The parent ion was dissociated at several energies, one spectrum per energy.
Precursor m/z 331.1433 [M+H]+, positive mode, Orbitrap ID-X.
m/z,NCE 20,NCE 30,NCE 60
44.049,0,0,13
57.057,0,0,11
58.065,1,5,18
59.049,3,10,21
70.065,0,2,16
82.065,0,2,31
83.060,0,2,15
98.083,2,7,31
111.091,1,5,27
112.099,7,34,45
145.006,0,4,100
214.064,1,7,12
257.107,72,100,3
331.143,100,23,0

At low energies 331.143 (C13H23N4O4S+) dominates the spectrum; 145.006 (C4H5N2O2S+) does so at high energies.
Best-fit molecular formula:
C13H22N4O4S
Enter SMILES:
CCOCC(=O)N1CCCN(S(=O)(=O)c2cnn(C)c2)CC1
